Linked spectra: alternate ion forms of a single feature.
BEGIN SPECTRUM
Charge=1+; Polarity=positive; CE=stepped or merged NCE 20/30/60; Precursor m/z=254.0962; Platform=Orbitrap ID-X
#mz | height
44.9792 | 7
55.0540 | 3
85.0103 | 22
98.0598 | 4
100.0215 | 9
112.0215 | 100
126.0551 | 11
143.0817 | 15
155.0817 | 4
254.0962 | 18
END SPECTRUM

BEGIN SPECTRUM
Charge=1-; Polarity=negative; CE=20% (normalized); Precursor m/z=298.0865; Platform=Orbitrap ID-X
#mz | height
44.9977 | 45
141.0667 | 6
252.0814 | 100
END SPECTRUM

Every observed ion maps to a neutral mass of 253.0889 from 254.0962 as [M+H]+; 253.0883 from 298.0865 as [M+HCOO]-.
1. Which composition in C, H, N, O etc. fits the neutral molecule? C11H15N3O2S
2. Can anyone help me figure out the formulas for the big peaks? from the [M+HCOO]- precursor, 252.0814 C11H14N3O2S-; 141.0667 C6H9N2O2-
3. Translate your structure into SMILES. Cc1ncsc1CNC(=O)C1CCNC(=O)C1
